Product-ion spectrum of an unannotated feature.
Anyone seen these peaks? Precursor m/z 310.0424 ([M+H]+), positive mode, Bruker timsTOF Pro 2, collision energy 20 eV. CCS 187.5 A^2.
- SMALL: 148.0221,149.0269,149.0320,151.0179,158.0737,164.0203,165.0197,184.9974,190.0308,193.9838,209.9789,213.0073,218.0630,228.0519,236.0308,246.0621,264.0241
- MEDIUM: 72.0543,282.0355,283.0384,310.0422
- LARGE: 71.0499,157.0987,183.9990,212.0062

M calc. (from [M+H]+): 310.0424 - 1.0073 = 309.0351 Da
Only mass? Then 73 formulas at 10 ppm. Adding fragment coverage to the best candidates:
C10H13ClFN3O3S +0.3 ppm, 97%
C9H13FN3O4PS +0.9 ppm, 97%
C13H12ClN3O2S +4.0 ppm, 95%
Coverage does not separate C13H12ClN3O2S from C10H13ClFN3O3S; the formula is C13H12ClN3O2S (+4.0 ppm, RDBE 9).
Breaking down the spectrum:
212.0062 C8H7ClN3S+, loss of C5H6O2
71.0499 C4H7O+, loss of C9H6ClN3OS
Give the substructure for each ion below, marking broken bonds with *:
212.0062 *Nc1cccc(-c2nnsc2Cl)c1
71.0499 *C1CCCO1
The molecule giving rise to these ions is O=C(Nc1cccc(-c2nnsc2Cl)c1)C1CCCO1 (C13H12ClN3O2S).
Caveat: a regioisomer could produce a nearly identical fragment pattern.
